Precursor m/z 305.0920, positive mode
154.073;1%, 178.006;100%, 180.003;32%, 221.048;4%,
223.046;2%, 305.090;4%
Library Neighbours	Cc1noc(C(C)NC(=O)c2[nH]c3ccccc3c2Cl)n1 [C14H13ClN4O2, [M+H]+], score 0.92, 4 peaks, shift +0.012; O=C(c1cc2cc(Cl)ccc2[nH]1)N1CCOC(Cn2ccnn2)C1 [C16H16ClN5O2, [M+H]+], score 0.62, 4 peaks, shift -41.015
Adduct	[M+H]+
Candidate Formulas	C10H22ClO6P (+1.5 ppm), C13H13ClN6O (+2.6 ppm), C9H18ClFN2O6 (+3.2 ppm), C12H18Cl2N4O (-3.4 ppm), C16H11F3N2O (+7.8 ppm); 64 CHNOPSFCl formulas within 10 ppm
Formula	C13H13ClN6O
Rdbe	10
Smiles	CC(NC(=O)c1cc2cc(Cl)ccc2[nH]1)c1nnnn1C
Instrument	Bruker timsTOF Pro 2
Collision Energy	20 eV
Ccs	173.7
